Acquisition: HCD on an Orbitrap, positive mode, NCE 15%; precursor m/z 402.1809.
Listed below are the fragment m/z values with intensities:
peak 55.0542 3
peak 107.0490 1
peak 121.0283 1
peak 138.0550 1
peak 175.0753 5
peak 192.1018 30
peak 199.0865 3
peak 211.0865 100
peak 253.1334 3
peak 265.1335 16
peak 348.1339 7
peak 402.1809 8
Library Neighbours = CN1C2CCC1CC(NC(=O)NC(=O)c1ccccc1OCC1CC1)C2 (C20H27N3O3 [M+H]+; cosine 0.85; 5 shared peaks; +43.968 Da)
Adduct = [M+H]+
Candidate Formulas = C12H23F4N9S (+0.7 ppm), C24H23N3O3 (-0.8 ppm), C17H29ClN5O2P (-2.8 ppm), C9H21F6N9O2 (+3.4 ppm), C18H28ClN3O5 (+4.7 ppm); 52 CHNOPSFCl formulas within 5 ppm
Formula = C24H23N3O3
Groups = amide; benzene ring; pyridine
Smiles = O=C(Nc1ccc(CNC(=O)c2ccccc2OCC2CC2)cc1)c1ccncc1
